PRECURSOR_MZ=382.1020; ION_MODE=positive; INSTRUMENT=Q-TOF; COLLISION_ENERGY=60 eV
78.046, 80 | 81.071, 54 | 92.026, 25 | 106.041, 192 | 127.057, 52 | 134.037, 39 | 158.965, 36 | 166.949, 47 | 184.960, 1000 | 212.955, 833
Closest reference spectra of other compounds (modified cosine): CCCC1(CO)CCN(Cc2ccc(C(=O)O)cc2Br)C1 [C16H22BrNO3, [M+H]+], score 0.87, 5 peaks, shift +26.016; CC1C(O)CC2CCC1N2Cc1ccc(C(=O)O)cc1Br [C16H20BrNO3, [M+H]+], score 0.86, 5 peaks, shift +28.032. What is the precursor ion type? [M+H]+. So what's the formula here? C18H24BrNO3. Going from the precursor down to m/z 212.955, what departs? C10H19NO. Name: rac-3-bromo-4-{[(3R,4R)-3-cyclopentyl-4-hydroxypiperidin-1-yl]methyl}benzoic acid. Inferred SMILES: O=C(O)c1ccc(CN2CCC(O)C(C3CCCC3)C2)c(Br)c1.
